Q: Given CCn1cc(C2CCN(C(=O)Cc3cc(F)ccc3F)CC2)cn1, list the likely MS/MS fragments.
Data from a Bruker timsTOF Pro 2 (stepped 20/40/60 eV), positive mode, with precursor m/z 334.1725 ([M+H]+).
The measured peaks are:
SMALL PEAKS: m/z 123.0920 / 238.1043
MID-SIZE PEAKS: m/z 84.0813 / 97.0766
BIG PEAKS: m/z 127.0357 / 180.1499 / 334.1730
CCS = 170.4
